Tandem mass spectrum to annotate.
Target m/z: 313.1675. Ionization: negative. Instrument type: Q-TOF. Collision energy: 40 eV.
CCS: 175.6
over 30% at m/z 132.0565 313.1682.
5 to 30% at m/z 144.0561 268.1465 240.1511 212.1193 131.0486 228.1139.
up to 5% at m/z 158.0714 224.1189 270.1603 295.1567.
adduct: [M-H]-
formula: C17H22N4O2
smiles: NC(=O)C1CCC(C2CCN(c3nc4ccccc4[nH]3)CC2)O1
